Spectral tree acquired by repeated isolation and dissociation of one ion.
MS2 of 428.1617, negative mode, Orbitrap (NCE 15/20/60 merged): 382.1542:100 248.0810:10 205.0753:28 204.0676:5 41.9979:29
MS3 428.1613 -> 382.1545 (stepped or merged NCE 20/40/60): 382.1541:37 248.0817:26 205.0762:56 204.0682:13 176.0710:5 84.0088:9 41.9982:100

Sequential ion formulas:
C25H22N3O4- -(CH2O2)-> C24H20N3O2-
{"adduct": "[M+HCOO]-", "formula": "C24H21N3O2", "smiles": "O=C(NC(CO)Cc1ccccc1)c1cc(-c2ccncc2)nc2ccccc12"}
